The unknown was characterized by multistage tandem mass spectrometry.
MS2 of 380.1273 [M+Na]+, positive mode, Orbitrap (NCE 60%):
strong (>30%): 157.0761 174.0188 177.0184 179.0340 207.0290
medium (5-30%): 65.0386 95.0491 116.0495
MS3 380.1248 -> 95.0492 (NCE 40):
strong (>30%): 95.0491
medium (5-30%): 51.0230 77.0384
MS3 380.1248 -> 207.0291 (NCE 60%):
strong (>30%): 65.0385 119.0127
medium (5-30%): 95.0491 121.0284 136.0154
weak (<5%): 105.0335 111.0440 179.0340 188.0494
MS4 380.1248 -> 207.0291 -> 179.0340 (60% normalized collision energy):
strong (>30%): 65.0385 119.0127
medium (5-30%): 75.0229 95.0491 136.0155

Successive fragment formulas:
C20H20FNNaO4+ -(C14H13FNNaO3)-> C6H7O+
C20H20FNNaO4+ -(C9H14FO2)-> C11H6NNaO2+ -(CO)-> C10H6NNaO+
MolecularFormula: C20H20FNO4
SMILES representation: COc1cccc2c1OCC1(C(=O)O)CN(Cc3cccc(F)c3)CC21
